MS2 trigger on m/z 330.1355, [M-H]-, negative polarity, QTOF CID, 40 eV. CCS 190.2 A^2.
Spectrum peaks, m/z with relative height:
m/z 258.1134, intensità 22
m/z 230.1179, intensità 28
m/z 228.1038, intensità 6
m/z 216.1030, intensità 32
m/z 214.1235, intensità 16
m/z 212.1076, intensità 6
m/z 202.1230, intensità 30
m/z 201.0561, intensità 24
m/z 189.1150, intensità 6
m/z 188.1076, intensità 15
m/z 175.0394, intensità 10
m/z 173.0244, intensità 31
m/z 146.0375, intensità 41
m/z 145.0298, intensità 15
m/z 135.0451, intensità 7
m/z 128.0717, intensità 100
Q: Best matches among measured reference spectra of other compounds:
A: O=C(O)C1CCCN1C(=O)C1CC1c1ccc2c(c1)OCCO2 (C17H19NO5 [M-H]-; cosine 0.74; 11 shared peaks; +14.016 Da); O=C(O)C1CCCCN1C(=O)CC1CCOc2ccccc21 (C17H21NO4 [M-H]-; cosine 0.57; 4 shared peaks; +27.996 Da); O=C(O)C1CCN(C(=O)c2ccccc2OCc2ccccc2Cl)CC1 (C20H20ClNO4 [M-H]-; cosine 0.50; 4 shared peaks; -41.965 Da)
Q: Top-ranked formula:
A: C18H21NO5
Q: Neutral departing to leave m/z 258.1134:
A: C3H4O2
Q: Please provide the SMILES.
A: O=C(O)C1CCCCN1C(=O)C1CC1c1ccc2c(c1)OCCO2
